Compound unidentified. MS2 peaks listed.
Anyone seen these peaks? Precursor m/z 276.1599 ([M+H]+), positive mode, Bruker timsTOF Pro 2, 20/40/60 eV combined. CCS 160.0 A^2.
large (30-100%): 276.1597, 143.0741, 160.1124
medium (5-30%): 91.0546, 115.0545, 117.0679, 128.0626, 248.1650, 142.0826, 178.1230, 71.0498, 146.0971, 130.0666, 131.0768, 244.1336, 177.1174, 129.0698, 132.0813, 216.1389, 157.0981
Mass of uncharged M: 275.1521. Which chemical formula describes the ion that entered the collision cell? C16H22NO3+. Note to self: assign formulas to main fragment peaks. 160.1124 C11H14N+, 143.0741 C10H9N+, 91.0546 C7H7+. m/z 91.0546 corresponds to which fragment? C7H7+. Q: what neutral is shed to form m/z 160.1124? C5H8O3. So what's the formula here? C16H21NO3. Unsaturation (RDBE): 7. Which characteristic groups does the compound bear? amide, methoxy, benzene ring, morpholine. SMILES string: COC1(C(=O)N2CCOC(C)(c3ccccc3)C2)CC1. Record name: 4-(1-methoxycyclopropanecarbonyl)-2-methyl-2-phenylmorpholine.
